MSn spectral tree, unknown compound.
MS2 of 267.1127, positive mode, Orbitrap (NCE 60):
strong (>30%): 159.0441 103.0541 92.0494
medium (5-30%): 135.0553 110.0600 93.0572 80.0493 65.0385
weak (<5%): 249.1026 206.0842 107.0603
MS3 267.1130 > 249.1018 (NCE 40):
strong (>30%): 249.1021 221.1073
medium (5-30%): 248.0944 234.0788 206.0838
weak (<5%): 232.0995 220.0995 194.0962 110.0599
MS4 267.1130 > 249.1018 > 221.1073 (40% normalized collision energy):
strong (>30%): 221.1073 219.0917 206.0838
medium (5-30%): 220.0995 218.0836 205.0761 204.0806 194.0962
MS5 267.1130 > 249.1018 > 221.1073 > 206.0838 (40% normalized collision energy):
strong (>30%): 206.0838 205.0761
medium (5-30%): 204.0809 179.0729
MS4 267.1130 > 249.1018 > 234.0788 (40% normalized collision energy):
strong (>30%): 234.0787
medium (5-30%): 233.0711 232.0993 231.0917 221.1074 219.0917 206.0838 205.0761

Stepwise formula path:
C16H15N2O2+ -(H2O)-> C16H13N2O+ -(CO)-> C15H13N2+ -(CH3)-> C14H10N2+
C16H15N2O2+ -(H2O)-> C16H13N2O+ -(CH3)-> C15H10N2O+
{"adduct": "[M+H]+", "formula": "C16H14N2O2", "smiles": "Cc1cccc2cc(C(=O)NCc3cccnc3)oc12"}
